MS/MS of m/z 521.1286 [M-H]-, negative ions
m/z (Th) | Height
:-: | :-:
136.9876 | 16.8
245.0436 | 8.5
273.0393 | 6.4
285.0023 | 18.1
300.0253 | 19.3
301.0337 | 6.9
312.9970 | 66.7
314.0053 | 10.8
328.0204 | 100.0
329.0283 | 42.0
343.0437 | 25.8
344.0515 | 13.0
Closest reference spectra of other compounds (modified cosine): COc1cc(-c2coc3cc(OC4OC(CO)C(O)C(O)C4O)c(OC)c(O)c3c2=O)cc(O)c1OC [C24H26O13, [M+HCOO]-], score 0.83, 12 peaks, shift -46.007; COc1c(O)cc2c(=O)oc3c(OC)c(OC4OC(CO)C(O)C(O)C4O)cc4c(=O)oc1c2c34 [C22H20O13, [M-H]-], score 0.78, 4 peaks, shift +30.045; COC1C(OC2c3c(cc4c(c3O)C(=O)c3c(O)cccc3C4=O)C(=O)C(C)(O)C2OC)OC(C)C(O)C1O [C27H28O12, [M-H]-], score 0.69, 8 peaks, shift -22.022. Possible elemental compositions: C21H23F5N4O4S (-0.3 ppm), C14H32ClN8O5PS2 (-0.9 ppm), C20H34Cl2FO8P (+1.2 ppm), C24H26O13 (-2.8 ppm), C33H14N8 (+3.3 ppm); 291 CHNOPSFCl formulas within 5 ppm. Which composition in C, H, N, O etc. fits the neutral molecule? C24H26O13. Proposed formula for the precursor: C24H25O13-. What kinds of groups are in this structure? phenol, alcohol, methoxy, glycoside, benzene ring. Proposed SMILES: c1(-c2cc(O)c(OC)cc2OC)coc2cc(OC3OC(CO)C(O)C(O)C3O)c(OC)c(O)c2c1=O. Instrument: Orbitrap ID-X. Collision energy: 60% (normalized).
